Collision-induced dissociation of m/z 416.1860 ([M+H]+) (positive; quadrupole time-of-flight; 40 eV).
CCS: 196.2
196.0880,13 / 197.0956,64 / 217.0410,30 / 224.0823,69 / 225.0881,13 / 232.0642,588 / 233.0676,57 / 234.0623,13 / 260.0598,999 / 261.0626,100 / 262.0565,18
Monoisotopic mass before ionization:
415.1775
What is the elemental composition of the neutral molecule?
C21H26ClN5O2
What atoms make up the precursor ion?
C21H27ClN5O2+
Give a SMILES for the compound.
CNC(=O)CC1CCN(C(=O)c2cc(Nc3nc(C)cc(C)n3)ccc2Cl)CC1
